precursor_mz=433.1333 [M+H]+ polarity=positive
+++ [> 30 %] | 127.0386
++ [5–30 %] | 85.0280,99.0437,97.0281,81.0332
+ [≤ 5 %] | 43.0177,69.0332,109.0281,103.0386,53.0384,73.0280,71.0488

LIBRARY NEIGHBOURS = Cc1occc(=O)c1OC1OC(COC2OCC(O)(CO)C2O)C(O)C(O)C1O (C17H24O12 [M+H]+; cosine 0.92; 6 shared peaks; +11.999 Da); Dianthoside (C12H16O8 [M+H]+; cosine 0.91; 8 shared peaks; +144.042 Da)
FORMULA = C18H24O12
GROUPS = carboxylic acid; ester; alcohol; glycoside
SMILES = Cc1occc(=O)c1OC1OC(COC(=O)CC(C)(O)CC(=O)O)C(O)C(O)C1O
NAME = Licoagroside B
MAIN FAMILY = Fabaceae
INSTRUMENT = Orbitrap ID-X
COLLISION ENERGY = 60% (normalized)
